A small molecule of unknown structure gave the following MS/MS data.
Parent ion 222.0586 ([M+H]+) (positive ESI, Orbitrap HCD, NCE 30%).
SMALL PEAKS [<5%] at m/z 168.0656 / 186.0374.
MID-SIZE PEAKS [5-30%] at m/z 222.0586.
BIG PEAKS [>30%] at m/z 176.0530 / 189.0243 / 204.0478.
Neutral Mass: 221.0510
Fragments: 204.0478 C11H10NOS+; 189.0243 C10H7NOS+; 176.0530 C10H10NS+
Neutral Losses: H2O (water) to 204.0478, CH2O2 (formic acid (or H2O + CO)) to 176.0530
Formula: C11H11NO2S
Rdbe: 7
Smiles: c1csc(C(=O)O)c1-n1c(C)ccc1C
